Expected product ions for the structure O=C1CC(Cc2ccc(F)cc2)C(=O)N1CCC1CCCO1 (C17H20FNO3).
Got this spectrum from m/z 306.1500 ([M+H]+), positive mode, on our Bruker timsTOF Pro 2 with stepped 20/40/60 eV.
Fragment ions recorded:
{"mz": [77.039, 79.055, 81.071, 83.030, 99.081, 109.045, 115.055, 133.046, 135.061, 145.046, 163.056, 191.051, 208.077, 220.078, 234.093, 246.094, 276.141, 288.141, 306.151], "relInt": [9, 36, 100, 4, 4, 81, 10, 5, 30, 9, 32, 7, 94, 6, 8, 5, 17, 51, 52], "ion": ["", "", "C6H9+", "", "C6H11O+", "C7H6F+", "", "C9H6F+", "C9H8F+", "C10H6F+", "C10H8FO+", "C11H8FO2+", "C11H11FNO2+", "C12H11FNO2+", "C13H13FNO2+", "C14H13FNO2+", "C16H19FNO2+", "C17H19FNO2+", "C17H21FNO3+"]}
Ion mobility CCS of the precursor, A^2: 163.0
